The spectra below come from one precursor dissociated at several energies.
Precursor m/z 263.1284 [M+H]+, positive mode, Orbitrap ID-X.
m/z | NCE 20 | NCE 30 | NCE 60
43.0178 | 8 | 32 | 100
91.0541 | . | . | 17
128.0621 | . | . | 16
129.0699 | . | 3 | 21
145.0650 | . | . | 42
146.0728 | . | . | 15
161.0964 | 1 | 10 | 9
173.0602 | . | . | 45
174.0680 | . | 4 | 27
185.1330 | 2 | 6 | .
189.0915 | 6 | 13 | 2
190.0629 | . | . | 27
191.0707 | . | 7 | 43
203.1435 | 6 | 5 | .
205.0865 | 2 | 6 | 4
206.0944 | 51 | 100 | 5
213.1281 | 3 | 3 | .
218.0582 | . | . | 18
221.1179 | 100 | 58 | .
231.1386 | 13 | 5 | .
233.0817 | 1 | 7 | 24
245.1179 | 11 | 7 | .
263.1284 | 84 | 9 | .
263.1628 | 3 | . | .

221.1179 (C13H17O3+) is most intense at low collision energy but is overtaken by 43.0178 (C2H3O+) at high collision energy.
1. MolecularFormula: C15H18O4
2. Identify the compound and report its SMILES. COc1cc(C(C)=O)c(OC)c2c1OC(C)(C)C=C2
